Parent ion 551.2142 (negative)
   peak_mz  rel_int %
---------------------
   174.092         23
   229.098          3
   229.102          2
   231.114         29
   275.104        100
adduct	[2M-H]-
neutral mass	276.1110
formula	C14H16N2O4
fragments	275.104 C14H15N2O4-; 231.114 C13H15N2O2-; 229.098 C13H13N2O2-; 174.092 C11H12NO-
smiles	CCC(=O)N1CCc2cc(C(=O)NCC(=O)O)ccc21
instrument	Bruker timsTOF Pro 2
collision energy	stepped 20/40/60 eV
ccs	223.3
